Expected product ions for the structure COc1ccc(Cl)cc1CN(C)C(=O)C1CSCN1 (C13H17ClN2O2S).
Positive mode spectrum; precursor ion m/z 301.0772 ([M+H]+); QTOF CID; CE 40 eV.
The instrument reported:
x = { 155.0265, 153.0219, 127.0311, 125.0155, 98.9999, 91.0544, 89.0387, 88.0217 };
RelativeIntensity = { 0.535, 0.028, 0.113, 1.000, 0.034, 0.058, 0.059, 0.102 };
assignment = ["C8H8ClO+", "", "C7H8Cl+", "C7H6Cl+", "C5H4Cl+", "C7H7+", "C7H5+", "C3H6NS+"]
